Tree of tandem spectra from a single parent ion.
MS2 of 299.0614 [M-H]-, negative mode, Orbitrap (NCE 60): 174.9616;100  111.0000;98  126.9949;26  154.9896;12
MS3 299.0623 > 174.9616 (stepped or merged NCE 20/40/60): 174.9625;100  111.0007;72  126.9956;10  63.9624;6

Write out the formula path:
C13H16ClN2O2S- -(C7H12N2)-> C6H4ClO2S-
{"formula": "C13H17ClN2O2S", "name": "4-chloro-N'-cycloheptylidenebenzenesulfonohydrazide", "smiles": "c1(S(=O)(=O)NN=C2CCCCCC2)ccc(Cl)cc1"}
